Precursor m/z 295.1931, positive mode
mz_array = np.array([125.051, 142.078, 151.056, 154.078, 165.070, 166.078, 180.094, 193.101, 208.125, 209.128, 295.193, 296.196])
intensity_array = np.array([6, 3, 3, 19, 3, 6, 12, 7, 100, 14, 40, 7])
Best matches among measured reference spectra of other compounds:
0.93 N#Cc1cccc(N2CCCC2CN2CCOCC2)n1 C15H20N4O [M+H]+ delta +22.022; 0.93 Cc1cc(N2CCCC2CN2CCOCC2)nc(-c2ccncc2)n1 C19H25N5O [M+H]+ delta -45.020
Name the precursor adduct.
[M+H]+
Candidate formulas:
C15H23FN4O (+0.8 ppm), C18H22N4 (+4.7 ppm), C14H28ClFN2O (-5.4 ppm), C15H26N4S (-6.8 ppm), C16H32Cl2 (-7.8 ppm); 15 CHNOPSFCl formulas within 10 ppm
Formula:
C15H23FN4O
Predicted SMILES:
CCc1ncnc(N2CCCC2CN2CCOCC2)c1F
MS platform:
Bruker timsTOF Pro 2
Energy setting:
stepped 20/40/60 eV
CCS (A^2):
166.3
